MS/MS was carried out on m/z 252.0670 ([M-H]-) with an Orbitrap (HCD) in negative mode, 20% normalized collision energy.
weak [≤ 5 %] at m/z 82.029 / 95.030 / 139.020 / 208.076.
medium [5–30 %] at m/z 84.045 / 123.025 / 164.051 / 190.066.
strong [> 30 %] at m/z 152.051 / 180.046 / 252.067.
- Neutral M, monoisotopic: 253.0750
- Which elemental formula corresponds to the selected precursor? C12H11FNO4-
- Assign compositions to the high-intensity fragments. 190.066 C11H9FNO-; 180.046 C12H6NO-; 152.051 C11H6N-
- What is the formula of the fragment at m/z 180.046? C12H6NO-
- Lost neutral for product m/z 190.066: CH2O3
- Neutral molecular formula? C12H12FNO4
- What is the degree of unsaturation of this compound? 7
- Predicted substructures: carboxylic acid, amide, alcohol, benzene ring, pyrrolidine, aryl fluoride
- Tentative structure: O=C(O)C1CC(O)CN1C(=O)c1ccc(F)cc1
